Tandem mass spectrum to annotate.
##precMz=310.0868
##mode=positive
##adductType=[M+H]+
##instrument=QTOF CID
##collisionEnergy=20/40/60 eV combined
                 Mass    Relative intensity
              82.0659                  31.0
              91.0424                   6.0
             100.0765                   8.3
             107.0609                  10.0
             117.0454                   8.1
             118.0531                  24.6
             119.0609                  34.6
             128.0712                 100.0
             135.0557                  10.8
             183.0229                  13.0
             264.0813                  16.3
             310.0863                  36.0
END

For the [M+H]+ case the neutral comes to 310.0868 - 1.0073 = 309.0795 Da.
58 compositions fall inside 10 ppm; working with C13H15N3O4S (+3.9 ppm; RDBE 8).
Subformula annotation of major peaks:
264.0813 C12H14N3O2S+, loss of formic acid (or H2O + CO) (CH2O2)
183.0229 C7H7N2O2S+, loss of C6H9NO2
128.0712 C6H10NO2+, loss of C7H6N2O2S
119.0609 C7H7N2+, loss of C6H9NO4S
118.0531 C7H6N2+, loss of C6H10NO4S
100.0765 C5H10NO+, loss of C8H6N2O3S
82.0659 C5H8N+, loss of C8H8N2O4S
Fragment-to-structure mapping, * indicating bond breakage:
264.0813 *C1CN(S(=O)(=O)c2cnc(C)c(C#N)c2)CC1C
183.0229 *S(=O)(=O)c1cnc(C)c(C#N)c1
128.0712 *N1CC(C)C(C(=O)O)C1
119.0609 *c1cnc(C)c(C#N)c1
Result: rac-(3R,4R)-1-[(5-cyano-6-methylpyridin-3-yl)sulfonyl]-4-methylpyrrolidine-3-carboxylic acid | C13H15N3O4S | O=C(O)C1CN(S(=O)(=O)c2cnc(C)c(C#N)c2)CC1C
